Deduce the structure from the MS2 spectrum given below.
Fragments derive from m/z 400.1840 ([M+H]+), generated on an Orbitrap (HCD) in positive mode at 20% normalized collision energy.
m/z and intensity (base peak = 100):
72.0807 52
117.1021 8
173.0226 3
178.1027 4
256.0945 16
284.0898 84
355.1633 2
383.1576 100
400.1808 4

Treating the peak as [M+H]+ leaves a neutral of 400.1840 - 1.0073 = 399.1767 Da.
46 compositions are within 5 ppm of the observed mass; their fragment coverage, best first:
C19H24F3N3O3 -0.6 ppm, 100%
C17H21N9O3 0.0 ppm, 99%
C17H29N5O2S2 +1.1 ppm, 99%
Formula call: C19H24F3N3O3 | -0.6 ppm | RDBE 8
Fragment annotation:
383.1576 C19H22F3N2O3+, loss of ammonia (H3N)
284.0898 C14H13F3NO2+, loss of C5H12N2O
256.0945 C13H13F3NO+, loss of C6H12N2O2
117.1021 C5H13N2O+, loss of C14H12F3NO2
72.0807 C4H10N+, loss of C15H15F3N2O3
It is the C19H24F3N3O3 compound drawn as CC(C)N(CC(N)=O)C(=O)C1CCN(C(=O)c2ccc(C(F)(F)F)cc2)CC1.
